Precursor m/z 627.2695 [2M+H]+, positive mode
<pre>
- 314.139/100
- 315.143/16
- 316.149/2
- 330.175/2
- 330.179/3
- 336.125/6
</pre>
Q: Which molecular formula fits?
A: C18H19NO4
Q: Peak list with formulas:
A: 314.139 C18H20NO4+
Q: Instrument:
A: Bruker timsTOF Pro 2
Q: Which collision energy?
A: 20 eV
Q: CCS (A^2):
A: 253.4
